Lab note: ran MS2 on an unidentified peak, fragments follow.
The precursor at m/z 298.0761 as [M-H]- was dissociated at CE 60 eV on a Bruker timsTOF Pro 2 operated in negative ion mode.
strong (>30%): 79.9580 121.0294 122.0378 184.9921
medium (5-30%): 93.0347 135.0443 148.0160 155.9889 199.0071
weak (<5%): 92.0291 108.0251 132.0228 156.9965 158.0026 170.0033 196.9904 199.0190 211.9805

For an [M-H]- ion, the uncharged species has mass 298.0761 + 1.0073 = 299.0834 Da.
Q: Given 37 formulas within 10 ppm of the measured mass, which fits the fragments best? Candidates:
C13H17NO5S +2.1 ppm, 98%
C14H19ClNO2P -2.7 ppm, 98%
C15H14N3O2P +3.4 ppm, 81%
Candidate C13H17NO5S preferred (+2.1 ppm, RDBE 6); candidates such as C14H19ClNO2P achieve the same coverage only with more heteroatom kinds.
Working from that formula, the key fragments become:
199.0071 C8H7O4S-, loss of C5H9NO
184.9921 C7H5O4S-, loss of C6H11NO
122.0378 C7H6O2-, loss of C6H10NO3S
121.0294 C7H5O2-, loss of C6H11NO3S
79.9580 O3S-, loss of C13H16NO2
For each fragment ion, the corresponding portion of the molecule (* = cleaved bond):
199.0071 *c1ccc(S(*)(=O)=O)cc1CC(=O)O
Matched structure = 2-{5-[(but-3-en-2-yl)sulfamoyl]-2-methoxyphenyl}acetic acid, C13H17NO5S, O(C)c1ccc(S(=O)(=O)NC(C)C=C)cc1CC(=O)O
